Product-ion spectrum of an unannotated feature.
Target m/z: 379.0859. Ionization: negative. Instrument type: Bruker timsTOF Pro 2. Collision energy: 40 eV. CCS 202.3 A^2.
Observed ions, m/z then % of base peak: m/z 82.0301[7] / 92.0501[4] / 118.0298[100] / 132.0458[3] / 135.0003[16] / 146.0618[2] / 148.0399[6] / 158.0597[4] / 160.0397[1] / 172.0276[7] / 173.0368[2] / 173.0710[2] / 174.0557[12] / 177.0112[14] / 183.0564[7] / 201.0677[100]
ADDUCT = [M-H]-
PRECURSOR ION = C21H16ClN2O3-
FORMULA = C21H17ClN2O3
RDBE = 14
SMILES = O=C(NC1CC1)c1cccc(NC(=O)c2ccc(-c3ccccc3Cl)o2)c1
NAME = 5-(2-chlorophenyl)-N-[3-(cyclopropylcarbamoyl)phenyl]furan-2-carboxamide
